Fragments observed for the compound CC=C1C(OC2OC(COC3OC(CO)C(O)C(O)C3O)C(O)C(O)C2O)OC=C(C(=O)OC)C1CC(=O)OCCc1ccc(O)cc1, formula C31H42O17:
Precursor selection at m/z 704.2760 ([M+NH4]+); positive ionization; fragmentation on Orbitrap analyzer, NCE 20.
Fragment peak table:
- [121.0646, 100]
- [345.1339, 12]
- [165.0549, 3]
- [331.1184, 3]
- [225.0760, 2]
